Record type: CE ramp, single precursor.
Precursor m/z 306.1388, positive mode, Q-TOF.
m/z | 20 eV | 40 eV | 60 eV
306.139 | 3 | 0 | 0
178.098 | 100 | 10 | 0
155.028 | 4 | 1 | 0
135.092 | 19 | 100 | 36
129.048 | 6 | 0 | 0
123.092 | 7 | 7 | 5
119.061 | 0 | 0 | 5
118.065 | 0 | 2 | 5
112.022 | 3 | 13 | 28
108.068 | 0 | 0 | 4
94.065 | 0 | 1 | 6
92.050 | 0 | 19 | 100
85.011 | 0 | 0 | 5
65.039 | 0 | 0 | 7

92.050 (C6H6N+) becomes the base peak at high energy, while 178.098 (C9H12N3O+) holds that role at low energy.
1. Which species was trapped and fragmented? [M+H]+
2. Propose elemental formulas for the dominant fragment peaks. 178.098 C9H12N3O+, 135.092 C8H11N2+, 112.022 C5H6NS+, 92.050 C6H6N+
3. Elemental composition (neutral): C14H19N5OS
4. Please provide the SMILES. Cc1cnc(CNC(=O)NCc2cccnc2N(C)C)s1
